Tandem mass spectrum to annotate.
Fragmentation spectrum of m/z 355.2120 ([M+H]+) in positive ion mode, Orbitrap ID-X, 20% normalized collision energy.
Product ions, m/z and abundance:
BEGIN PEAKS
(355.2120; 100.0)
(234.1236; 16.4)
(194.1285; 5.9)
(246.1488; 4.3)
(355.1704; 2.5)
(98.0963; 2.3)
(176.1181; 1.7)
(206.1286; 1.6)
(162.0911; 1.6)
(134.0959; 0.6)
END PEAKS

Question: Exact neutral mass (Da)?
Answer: 354.2056
Question: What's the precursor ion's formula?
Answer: C20H27N4O2+
Question: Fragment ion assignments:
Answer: 234.1236 C12H16N3O2+, 194.1285 C10H16N3O+
Question: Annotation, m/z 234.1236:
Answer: C12H16N3O2+
Question: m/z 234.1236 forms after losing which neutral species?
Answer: C8H11N
Question: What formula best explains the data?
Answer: C20H26N4O2
Question: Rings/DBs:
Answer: 10
Question: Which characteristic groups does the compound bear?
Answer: amide, benzene ring, piperidine, pyrimidine
Question: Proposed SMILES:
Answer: Cc1cccc(N(C)C(=O)Cn2c(N3CCCCC3)nc(C)cc2=O)c1
Question: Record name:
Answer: N-METHYL-2-[4-METHYL-6-OXO-2-(PIPERIDIN-1-YL)-1,6-DIHYDROPYRIMIDIN-1-YL]-N-(3-METHYLPHENYL)ACETAMIDE
